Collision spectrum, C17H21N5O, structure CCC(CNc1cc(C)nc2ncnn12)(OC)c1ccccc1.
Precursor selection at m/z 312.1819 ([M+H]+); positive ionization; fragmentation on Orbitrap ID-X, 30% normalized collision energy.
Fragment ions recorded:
| m/z | rel. int. | ion |
|---|---|---|
| 280.1557 | 100 | C16H18N5+ |
| 150.0772 | 24 | C6H8N5+ |
| 225.1135 | 10 |  |
| 131.0853 | 6 | C10H11+ |
| 196.1117 | 6 |  |
| 163.0975 | 5 |  |
| 109.0506 | 5 |  |
| 198.1022 | 3 |  |
